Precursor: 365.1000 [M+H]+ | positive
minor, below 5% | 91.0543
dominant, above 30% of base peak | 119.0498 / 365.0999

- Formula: C17H20N2O3S2
- Top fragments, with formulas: 119.0498 C8H7O+, 91.0543 C7H7+
- Total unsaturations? 9
- Which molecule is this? 1-(3-methylbenzoyl)-4-(thiophene-2-sulfonyl)-1,4-diazepane
- Suggested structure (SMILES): Cc1cccc(C(=O)N2CCCN(S(=O)(=O)c3cccs3)CC2)c1
- Which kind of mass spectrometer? Bruker timsTOF Pro 2
- Which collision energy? 20 eV
- Collision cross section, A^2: 178.5
